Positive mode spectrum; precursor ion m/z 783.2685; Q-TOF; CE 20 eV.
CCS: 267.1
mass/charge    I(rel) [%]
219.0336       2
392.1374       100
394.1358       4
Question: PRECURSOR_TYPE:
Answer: [2M+H]+
Question: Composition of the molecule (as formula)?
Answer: C19H22ClN3O4
Question: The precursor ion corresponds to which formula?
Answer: C38H45Cl2N6O8+
